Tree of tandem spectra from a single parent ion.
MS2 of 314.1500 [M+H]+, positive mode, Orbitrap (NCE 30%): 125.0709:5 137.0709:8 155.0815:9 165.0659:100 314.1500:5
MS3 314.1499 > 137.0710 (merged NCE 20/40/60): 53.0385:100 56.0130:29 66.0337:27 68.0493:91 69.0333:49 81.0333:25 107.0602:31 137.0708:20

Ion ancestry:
C17H20N3O3+ -(C10H11NO2)-> C7H9N2O+
Elemental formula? C17H19N3O3. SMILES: Cc1ncn(CC(=O)NCC2COc3ccccc32)c(=O)c1C.
